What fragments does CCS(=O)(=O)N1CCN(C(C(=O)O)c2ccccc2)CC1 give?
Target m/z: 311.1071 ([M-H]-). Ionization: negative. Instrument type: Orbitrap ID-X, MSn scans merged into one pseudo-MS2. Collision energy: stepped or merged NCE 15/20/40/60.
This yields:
m/z: 63.9624 Int.: 999 <O2S->
m/z: 64.9702 Int.: 37 <HO2S->
m/z: 93.0014 Int.: 526 <C2H5O2S->
m/z: 116.0503 Int.: 26 <C8H6N->
m/z: 118.0661 Int.: 139 <C8H8N->
m/z: 239.0856 Int.: 70 <C11H15N2O2S->
m/z: 267.1169 Int.: 239 <C13H19N2O2S->
